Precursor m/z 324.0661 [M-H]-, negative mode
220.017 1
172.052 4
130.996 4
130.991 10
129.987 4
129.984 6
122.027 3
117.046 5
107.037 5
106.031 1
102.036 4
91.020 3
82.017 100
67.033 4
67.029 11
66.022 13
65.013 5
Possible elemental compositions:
C13H15N3O5S (+0.4 ppm), C12H20ClNO5S (-5.2 ppm), C11H12FN7O2S (-7.2 ppm); 78 CHNOPSFCl formulas within 10 ppm
Formula:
C13H15N3O5S
What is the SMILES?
CCCOc1ccc(C(=O)O)cc1NS(=O)(=O)c1c[nH]cn1
Compound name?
3-(1H-imidazole-4-sulfonamido)-4-propoxybenzoic acid
Instrument:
Bruker timsTOF Pro 2
Collision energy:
60 eV
Collision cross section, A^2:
165.2
